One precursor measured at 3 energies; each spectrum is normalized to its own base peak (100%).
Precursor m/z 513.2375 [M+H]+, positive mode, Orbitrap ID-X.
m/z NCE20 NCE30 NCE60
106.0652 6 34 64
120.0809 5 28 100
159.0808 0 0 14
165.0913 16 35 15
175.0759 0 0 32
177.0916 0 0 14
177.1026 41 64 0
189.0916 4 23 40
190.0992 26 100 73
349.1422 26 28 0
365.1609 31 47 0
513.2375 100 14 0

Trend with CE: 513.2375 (C29H32F3N2O3+) dominant early, 120.0809 (C8H10N+) dominant late.
fragments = 365.1609 C20H22F3NO2+, 349.1422 C20H20F3O2+, 190.0992 C12H14O2+, 177.1026 C10H13N2O+, 175.0759 C11H11O2+, 165.0913 C10H13O2+, 159.0808 C11H11O+, 120.0809 C8H10N+
formula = C29H31F3N2O3
smiles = CNC(=O)C(c1ccccc1)N1CCc2cc(OC)c(OC)cc2C1CCc1ccc(C(F)(F)F)cc1
name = Almorexant
